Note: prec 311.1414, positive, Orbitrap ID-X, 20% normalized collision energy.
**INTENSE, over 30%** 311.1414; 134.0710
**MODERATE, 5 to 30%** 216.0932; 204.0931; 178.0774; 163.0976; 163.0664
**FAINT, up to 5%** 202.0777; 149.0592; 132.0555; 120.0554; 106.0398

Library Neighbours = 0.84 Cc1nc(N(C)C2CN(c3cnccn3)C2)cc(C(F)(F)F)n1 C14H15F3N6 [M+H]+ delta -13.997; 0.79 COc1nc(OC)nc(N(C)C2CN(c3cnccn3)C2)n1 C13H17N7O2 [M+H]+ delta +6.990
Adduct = [M+H]+
Formula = C16H15FN6
Precursor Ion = C16H16FN6+
Fragments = 216.0932 C12H11FN3+; 204.0931 C11H11FN3+; 178.0774 C9H9FN3+; 163.0976 C8H11N4+; 134.0710 C7H8N3+
Groups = benzene ring, pyrimidine, aryl fluoride
Smiles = CN(c1ncnc2ccc(F)cc12)C1CN(c2cnccn2)C1
